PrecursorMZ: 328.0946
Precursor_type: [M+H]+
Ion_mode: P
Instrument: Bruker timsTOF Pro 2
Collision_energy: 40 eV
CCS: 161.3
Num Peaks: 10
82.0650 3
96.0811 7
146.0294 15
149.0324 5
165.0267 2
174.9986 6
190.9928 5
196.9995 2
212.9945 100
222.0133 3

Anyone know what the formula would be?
C11H16F3N3O3S
Assigned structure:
CC1CN(S(=O)(=O)c2cn(C)nc2C(F)(F)F)CC1CO
Give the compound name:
[(3S,4S)-4-methyl-1-{[1-methyl-3-(trifluoromethyl)-1H-pyrazol-4-yl]sulfonyl}pyrrolidin-3-yl]methanol
